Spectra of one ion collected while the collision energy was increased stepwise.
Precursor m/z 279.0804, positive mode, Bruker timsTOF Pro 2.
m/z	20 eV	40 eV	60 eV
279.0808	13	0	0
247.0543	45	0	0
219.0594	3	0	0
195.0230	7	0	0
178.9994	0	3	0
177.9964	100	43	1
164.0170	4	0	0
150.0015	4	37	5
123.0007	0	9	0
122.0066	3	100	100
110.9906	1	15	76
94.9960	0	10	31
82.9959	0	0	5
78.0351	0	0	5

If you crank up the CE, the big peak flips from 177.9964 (C8H4NO2S+) to 122.0066 (C6H4NS+).
adduct: [M+H-CH3OH]+
fragments: 247.0543 C12H11N2O2S+; 177.9964 C8H4NO2S+; 150.0015 C7H4NOS+; 122.0066 C6H4NS+
formula: C14H18N2O4S
smiles: CCC(NC(=O)c1ncoc1-c1cccs1)C(OC)OC
name: N-(1,1-dimethoxybutan-2-yl)-5-(thiophen-2-yl)-1,3-oxazole-4-carboxamide
